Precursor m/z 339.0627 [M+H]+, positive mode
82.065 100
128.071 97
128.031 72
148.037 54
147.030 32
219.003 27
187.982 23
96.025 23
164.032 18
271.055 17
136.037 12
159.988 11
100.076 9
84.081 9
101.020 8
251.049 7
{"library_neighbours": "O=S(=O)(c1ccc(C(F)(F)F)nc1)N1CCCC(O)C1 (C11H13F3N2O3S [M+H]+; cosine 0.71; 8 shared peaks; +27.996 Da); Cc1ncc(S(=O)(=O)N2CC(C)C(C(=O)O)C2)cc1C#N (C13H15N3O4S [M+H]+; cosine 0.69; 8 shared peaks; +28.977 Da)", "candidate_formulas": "C12H13F3N2O4S (+1.8 ppm), C17H10N2O6 (+4.5 ppm), C10H10F4N6OS (-5.5 ppm), C13H14F4N2S2 (+5.8 ppm), C20H15ClOS (+6.5 ppm); 122 CHNOPSFCl formulas within 10 ppm", "formula": "C12H13F3N2O4S", "fragments": "271.055 C11H12FN2O3S+; 219.003 C7H5F2N2O2S+; 148.037 C6H5F3N+; 128.071 C6H10NO2+; 128.031 C6H4F2N+; 100.076 C5H10NO+; 84.081 C5H10N+; 82.065 C5H8N+", "diagnostic_ions": "84.081 = tetrahydropyridinium (piperidine type)", "smiles": "O=C(O)C1CCCCN1S(=O)(=O)c1cccnc1C(F)(F)F", "instrument": "Bruker timsTOF Pro 2", "collision_energy": "40 eV", "ccs": "161.9"}
